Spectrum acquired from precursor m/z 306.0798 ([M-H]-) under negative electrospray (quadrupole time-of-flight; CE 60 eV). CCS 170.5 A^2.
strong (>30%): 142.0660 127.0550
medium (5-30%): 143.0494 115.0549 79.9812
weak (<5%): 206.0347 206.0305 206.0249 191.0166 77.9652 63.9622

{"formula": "C15H17NO4S", "smiles": "OC(=O)C(NS(=O)(=O)c1ccc2ccccc2c1)C(C)C"}
